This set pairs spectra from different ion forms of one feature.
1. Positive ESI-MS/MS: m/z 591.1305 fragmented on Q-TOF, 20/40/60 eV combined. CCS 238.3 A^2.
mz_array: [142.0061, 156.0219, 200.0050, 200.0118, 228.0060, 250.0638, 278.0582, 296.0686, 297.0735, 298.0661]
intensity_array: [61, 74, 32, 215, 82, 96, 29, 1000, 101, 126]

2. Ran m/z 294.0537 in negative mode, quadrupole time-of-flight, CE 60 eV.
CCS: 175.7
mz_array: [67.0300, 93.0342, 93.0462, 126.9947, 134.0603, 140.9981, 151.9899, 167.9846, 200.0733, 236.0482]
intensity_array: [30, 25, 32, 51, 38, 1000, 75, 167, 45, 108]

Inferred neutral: 295.0616 from 591.1305 as [2M+H]+; 295.0610 from 294.0537 as [M-H]-
1. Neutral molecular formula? C14H14ClNO4
2. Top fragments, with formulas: from the [2M+H]+ precursor, 296.0686 C14H15ClNO4+, 250.0638 C13H13ClNO2+, 228.0060 C9H7ClNO4+, 200.0118 C8H7ClNO3+, 156.0219 C7H7ClNO+
3. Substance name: 2-[2-chloro-4-(cyclopent-3-ene-1-amido)phenoxy]acetic acid
4. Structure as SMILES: O=C(O)COc1ccc(NC(=O)C2CC=CC2)cc1Cl
